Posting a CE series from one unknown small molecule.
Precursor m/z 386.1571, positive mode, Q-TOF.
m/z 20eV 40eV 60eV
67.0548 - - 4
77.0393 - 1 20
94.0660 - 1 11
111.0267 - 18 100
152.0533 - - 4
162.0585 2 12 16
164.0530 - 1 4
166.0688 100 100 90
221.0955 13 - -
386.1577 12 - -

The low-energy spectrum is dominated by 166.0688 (C9H12NS+), the high-energy spectrum by 111.0267 (C6H7S+).
{"adduct": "[M+H]+", "fragments": "221.0955 C8H17N2O3S+; 166.0688 C9H12NS+; 162.0585 C6H12NO2S+; 111.0267 C6H7S+; 94.0660 C6H8N+", "formula": "C17H27N3O3S2", "smiles": "CCc1nc2c(s1)C(N(C)C(=O)CN(C)C1CCS(=O)(=O)C1)CCC2"}
